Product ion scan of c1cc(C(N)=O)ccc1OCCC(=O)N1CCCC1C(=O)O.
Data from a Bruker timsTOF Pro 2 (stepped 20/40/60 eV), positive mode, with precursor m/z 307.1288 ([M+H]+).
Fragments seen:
>30%:
170.0819	290.1032
5-30%:
114.0554	70.0660	149.0600	116.0711	107.0496
<5%:
261.1239	103.0185	79.0552
CCS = 158.8
